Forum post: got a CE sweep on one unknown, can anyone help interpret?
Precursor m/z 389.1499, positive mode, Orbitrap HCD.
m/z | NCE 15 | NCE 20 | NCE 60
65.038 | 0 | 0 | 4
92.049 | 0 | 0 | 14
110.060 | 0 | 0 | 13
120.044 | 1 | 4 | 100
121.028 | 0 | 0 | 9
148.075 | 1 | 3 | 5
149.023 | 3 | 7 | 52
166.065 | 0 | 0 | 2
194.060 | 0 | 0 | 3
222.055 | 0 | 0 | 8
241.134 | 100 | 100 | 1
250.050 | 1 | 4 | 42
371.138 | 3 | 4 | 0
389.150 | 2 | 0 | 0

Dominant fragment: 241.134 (C15H17N2O+) at low energy, 120.044 (C7H6NO+) at high energy.
{"adduct": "[M+H]+", "formula": "C23H20N2O4", "name": "2-({3-[(ETHYLANILINO)CARBONYL]ANILINO}CARBONYL)-BENZOIC ACID", "smiles": "CCN(C(=O)c1cccc(NC(=O)c2ccccc2C(=O)O)c1)c1ccccc1"}
